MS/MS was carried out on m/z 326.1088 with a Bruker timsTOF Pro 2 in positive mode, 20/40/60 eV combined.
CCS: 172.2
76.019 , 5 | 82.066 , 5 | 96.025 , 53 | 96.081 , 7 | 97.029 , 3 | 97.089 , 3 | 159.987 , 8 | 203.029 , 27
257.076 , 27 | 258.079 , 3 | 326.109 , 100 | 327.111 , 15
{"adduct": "[M+H]+", "formula": "C13H16FN5O2S", "fragments": "257.076 C11H14FN2O2S+, 203.029 C7H8FN2O2S+, 159.987 C5H3FNO2S+, 96.081 C6H10N+, 96.025 C5H3FN+, 82.066 C5H8N+", "smiles": "O=S(=O)(c1cncc(F)c1)N1CCCC(Cn2cncn2)C1"}
